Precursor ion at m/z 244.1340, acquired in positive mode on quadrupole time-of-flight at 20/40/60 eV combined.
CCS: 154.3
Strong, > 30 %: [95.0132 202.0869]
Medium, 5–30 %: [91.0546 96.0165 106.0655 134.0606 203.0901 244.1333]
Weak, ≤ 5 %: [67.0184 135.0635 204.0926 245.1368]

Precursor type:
[M+H]+
What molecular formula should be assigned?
C15H17NO2
Which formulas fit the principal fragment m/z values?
202.0869 C12H12NO2+, 134.0606 C8H8NO+, 106.0655 C7H8N+, 95.0132 C5H3O2+, 91.0546 C7H7+
Structure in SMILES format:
Cc1cccc(C(C)C)c1NC(=O)c1ccoc1
